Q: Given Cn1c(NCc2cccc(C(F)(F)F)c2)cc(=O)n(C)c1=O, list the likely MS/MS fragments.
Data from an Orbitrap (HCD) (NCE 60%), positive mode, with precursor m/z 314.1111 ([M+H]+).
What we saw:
m/z 55.0178; 11 | 57.0447; 21 | 82.0287; 7 | 111.0553; 100 C5H7N2O+ | 127.0354; 4 C7H5F2+ | 143.0059; 4 | 156.0444; 7 | 156.0619; 4 C8H8F2N+ | 159.0417; 28 C8H6F3+ | 160.0558; 5 | 168.0769; 39 C7H10N3O2+ | 169.0762; 4 | 181.0461; 6 | 189.0824; 5 | 197.0711; 7 | 209.0889; 4 | 216.0698; 11 | 217.0774; 8 | 237.0838; 4 | 294.1053; 10 C14H14F2N3O2+.
